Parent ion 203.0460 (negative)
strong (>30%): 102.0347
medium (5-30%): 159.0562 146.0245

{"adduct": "[M-H]-", "candidate_formulas": "C8H10F2N2S (0.0 ppm), C10H8N2O3 (-1.1 ppm), C5H9ClN6O (+3.1 ppm); 5 CHNOPSFCl formulas within 5 ppm", "formula": "C10H8N2O3", "precursor_ion": "C10H7N2O3-", "fragments": "159.0562 C9H7N2O-", "smiles": "Cn1nc(C(=O)O)c2ccccc2c1=O", "instrument": "Orbitrap ID-X, MSn scans merged into one pseudo-MS2", "collision_energy": "stepped or merged NCE 15/20/40/60"}
